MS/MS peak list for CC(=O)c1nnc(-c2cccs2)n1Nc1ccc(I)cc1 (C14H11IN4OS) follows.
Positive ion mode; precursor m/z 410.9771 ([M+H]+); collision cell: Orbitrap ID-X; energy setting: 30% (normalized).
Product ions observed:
HIGH (above 30% of base peak): 230.9415. MID (5-30%): 94.0410 217.9462 [C6H5IN+] 218.9541 [C6H6IN+] 220.9459. LOW (below 5%): 202.9356 [C6H4I+] 232.9572 410.9790 [C14H12IN4OS+].
